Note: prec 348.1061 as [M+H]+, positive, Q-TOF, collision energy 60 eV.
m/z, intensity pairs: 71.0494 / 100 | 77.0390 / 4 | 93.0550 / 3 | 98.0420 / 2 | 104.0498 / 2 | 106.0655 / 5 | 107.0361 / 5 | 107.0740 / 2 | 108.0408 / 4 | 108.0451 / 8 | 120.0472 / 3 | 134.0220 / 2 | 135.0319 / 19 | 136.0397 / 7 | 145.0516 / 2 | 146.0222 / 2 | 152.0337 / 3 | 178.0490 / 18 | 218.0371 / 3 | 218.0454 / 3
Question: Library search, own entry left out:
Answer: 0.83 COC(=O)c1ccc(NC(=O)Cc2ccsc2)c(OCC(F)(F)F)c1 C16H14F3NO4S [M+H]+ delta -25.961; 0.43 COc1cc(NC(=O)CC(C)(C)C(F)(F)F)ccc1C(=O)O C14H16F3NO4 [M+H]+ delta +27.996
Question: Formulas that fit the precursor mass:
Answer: C16H12F3N5O (-1.6 ppm), C15H16F3NO5 (+2.2 ppm), C18H16ClF2N3 (-3.6 ppm), C17H17NO7 (-4.8 ppm); 84 CHNOPSFCl formulas within 10 ppm
Question: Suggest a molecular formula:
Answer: C15H16F3NO5
Question: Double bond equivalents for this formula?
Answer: 7
Question: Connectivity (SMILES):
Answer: COC(=O)c1ccc(NC(=O)C2CCCO2)c(OCC(F)(F)F)c1
